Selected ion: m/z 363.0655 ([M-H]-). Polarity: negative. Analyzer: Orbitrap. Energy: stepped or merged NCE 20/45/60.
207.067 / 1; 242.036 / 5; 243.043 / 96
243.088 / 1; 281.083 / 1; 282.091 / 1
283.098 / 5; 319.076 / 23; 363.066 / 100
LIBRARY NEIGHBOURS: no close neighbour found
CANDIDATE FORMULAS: C19H13ClN4O2 (+0.2 ppm), C11H19F2O9P (-1.9 ppm), C13H13F4N4O2P (+4.3 ppm), C17H17O7P (+4.4 ppm); 77 CHNOPSFCl formulas within 5 ppm
FORMULA: C19H13ClN4O2
FRAGMENTS: 319.076 C18H12ClN4-, 283.098 C18H11N4-, 243.043 C12H8ClN4-
GROUPS: carboxylic acid; aniline nitrogen; benzene ring; imidazole; aryl chloride
SMILES: c1c(Cl)cccc1-c1nc2cnccn2c1Nc1cccc(C(=O)O)c1
NAME: 3-{[2-(3-chlorophenyl)imidazo[1,2-a]pyrazin-3-yl]amino}benzoic acid
